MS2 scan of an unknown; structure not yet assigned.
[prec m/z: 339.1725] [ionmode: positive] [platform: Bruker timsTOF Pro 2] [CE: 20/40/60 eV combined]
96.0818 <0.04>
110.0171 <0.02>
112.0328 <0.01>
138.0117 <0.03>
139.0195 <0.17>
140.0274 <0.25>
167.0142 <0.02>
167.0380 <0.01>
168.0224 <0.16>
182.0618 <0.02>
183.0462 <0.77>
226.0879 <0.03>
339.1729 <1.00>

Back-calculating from [M+H]+, 339.1725 - 1.0073 yields a neutral mass of 338.1652 Da.
45 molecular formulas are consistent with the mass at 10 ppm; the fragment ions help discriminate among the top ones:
C17H23FN2O4 +3.1 ppm, 100%
C15H25F3N2OS +3.7 ppm, 99%
C13H22N8OS +4.4 ppm, 100%
C20H22N2O3 +6.4 ppm, 98%
Equally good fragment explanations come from C17H23FN2O4 and C13H22N8OS. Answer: C17H23FN2O4, with +3.1 ppm error and RDBE 7.
My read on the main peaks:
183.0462 C9H8FO3+, loss of C8H16N2O
140.0274 C7H5FO2+, loss of C10H19N2O2
139.0195 C7H4FO2+, loss of C10H20N2O2
138.0117 C7H3FO2+, loss of C10H21N2O2
96.0818 C6H10N+, loss of C11H14FNO4
Our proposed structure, COc1ccc(F)c(C(=O)N2CCOC3CCN(C)CC32)c1OC, matches the formula C17H23FN2O4.
